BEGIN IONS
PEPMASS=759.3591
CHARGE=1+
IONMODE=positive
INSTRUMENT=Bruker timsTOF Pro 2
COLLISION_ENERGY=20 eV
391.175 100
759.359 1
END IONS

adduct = [2M+Na]+
formula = C20H24N4O3
